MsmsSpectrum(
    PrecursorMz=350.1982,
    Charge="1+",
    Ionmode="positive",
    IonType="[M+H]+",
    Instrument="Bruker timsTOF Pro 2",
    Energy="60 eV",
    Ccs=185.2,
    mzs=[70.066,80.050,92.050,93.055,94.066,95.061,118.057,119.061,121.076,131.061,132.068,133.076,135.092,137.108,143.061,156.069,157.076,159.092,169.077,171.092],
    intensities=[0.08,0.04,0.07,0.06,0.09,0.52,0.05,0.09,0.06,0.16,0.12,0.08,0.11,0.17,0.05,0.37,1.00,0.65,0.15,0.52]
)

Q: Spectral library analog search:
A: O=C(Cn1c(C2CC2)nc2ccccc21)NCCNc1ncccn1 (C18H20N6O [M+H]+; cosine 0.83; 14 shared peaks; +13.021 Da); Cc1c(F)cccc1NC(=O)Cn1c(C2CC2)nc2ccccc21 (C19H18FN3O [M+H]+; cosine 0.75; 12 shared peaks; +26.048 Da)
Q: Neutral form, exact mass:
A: 349.1903
Q: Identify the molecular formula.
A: C20H23N5O
Q: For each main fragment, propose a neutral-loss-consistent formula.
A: 159.092 C10H11N2+; 157.076 C10H9N2+; 95.061 C5H7N2+
Q: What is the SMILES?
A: Cn1cc(C2CCCN2C(=O)Cn2c(C3CC3)nc3ccccc32)cn1
Q: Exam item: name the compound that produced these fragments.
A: 2-(2-cyclopropyl-1H-1,3-benzodiazol-1-yl)-1-[2-(1-methyl-1H-pyrazol-4-yl)pyrrolidin-1-yl]ethan-1-one
